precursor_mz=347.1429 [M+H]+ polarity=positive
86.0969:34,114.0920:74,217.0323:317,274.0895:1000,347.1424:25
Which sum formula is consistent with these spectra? C18H22N2O3S. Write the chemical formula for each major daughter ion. 274.0895 C15H16NO2S+; 217.0323 C12H9O2S+; 114.0920 C6H12NO+. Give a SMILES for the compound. CN(C)C(=O)C(C)(C)NS(=O)(=O)c1ccccc1-c1ccccc1. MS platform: Bruker timsTOF Pro 2. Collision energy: 20 eV. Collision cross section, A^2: 174.0.
